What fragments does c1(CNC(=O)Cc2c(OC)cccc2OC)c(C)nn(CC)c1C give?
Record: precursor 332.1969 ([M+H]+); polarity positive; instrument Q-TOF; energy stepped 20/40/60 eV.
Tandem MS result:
mz <- c(137.1079, 109.0764, 332.1977, 125.1077, 151.0761, 91.0545, 180.1122, 68.0497, 97.0763)
intensity <- c(100, 47, 25, 25, 8, 5, 4, 3, 2)
ann <- c("C8H13N2+", "C6H9N2+", "C18H26N3O3+", "C7H13N2+", "C9H11O2+", "C7H7+", "C9H14N3O+", NA, "C5H9N2+")
Collision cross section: 178.8
